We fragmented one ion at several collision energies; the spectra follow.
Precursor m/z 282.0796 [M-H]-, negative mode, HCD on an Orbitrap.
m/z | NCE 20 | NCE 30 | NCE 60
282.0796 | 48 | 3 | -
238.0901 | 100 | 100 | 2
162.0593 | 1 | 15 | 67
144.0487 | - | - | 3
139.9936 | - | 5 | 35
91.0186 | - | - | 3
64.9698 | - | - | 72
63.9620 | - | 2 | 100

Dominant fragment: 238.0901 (C12H16NO2S-) at low energy, 63.9620 (O2S-) at high energy.
Which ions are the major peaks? 238.0901 C12H16NO2S-; 162.0593 C6H12NO2S-; 139.9936 C6H4O2S-; 64.9698 HO2S-; 63.9620 O2S-. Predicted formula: C13H17NO4S. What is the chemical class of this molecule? Benzenesulfonamides. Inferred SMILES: O=S(=O)(NC1CCCCC1)c1ccc(C(=O)O)cc1.
